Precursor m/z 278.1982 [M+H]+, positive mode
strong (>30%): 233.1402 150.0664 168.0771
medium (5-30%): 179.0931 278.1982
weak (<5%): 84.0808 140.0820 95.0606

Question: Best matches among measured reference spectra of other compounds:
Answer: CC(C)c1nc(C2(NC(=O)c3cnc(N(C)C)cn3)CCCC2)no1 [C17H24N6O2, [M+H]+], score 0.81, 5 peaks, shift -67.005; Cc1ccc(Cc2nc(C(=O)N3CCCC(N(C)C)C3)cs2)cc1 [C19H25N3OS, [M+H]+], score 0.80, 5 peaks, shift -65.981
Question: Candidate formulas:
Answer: C11H24FN5O2 (-1.7 ppm), C14H23N5O (+2.4 ppm), C14H31NS2 (+4.1 ppm), C13H28ClN3O (-4.2 ppm); 5 CHNOPSFCl formulas within 5 ppm
Question: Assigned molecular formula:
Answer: C14H23N5O
Question: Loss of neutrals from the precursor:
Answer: C2H7N (dimethylamine or ethylamine) to 233.1402
Question: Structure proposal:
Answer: CN(C)c1cnc(C(=O)N2CCCC(N(C)C)C2)cn1
Question: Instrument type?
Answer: Orbitrap ID-X
Question: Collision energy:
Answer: NCE 30
